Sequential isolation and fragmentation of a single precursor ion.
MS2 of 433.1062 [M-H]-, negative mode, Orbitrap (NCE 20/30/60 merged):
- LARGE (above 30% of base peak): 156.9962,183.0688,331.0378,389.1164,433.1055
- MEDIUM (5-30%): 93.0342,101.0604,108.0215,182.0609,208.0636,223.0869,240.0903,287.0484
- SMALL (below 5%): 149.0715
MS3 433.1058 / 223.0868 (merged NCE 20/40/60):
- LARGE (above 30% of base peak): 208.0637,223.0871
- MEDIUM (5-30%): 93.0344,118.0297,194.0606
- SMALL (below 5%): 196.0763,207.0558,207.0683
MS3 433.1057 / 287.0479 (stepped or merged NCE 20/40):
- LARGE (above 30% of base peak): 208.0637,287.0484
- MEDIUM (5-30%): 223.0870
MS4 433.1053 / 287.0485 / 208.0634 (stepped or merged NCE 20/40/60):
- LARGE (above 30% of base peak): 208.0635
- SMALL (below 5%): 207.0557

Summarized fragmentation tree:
C20H21N2O7S-, minus C6H10O4 gives C14H11N2O3S-
formula: C20H22N2O7S
class: Benzenoids > Benzene and substituted derivatives > Benzoic acids and derivatives
smiles: CC(C)(C)C(=O)Oc1ccc(S(=O)(=O)Nc2ccccc2C(=O)NCC(=O)O)cc1
name: Sivelestat
